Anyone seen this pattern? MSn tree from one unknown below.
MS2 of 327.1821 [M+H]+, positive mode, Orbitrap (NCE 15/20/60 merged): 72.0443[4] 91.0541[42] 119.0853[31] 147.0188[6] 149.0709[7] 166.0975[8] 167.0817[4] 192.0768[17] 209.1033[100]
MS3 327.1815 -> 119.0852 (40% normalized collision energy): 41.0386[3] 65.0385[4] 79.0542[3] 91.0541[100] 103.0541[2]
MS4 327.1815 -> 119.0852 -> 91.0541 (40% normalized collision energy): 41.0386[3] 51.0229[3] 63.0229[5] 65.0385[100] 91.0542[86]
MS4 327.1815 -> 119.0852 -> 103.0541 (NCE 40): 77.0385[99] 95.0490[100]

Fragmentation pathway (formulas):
C18H23N4O2+ -(C9H12N4O2)-> C9H11+ -(C2H4)-> C7H7+
C18H23N4O2+ -(C9H12N4O2)-> C9H11+ -(CH4)-> C8H7+
What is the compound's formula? C18H22N4O2
Molecular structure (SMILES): CN(C)C(=O)c1ccnc(NC(=O)NC(C)(C)c2ccccc2)c1
